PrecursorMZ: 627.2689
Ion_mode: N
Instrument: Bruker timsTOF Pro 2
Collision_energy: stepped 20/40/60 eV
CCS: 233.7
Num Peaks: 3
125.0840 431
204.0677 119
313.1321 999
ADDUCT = [2M-H]-
FORMULA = C16H18N4O3
RDBE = 10
SMILES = c1(CNC(=O)Cc2coc3cc(OC)ccc23)n[nH]c(CC)n1
NAME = N-[(5-ethyl-1H-1,2,4-triazol-3-yl)methyl]-2-(6-methoxy-1-benzofuran-3-yl)acetamide
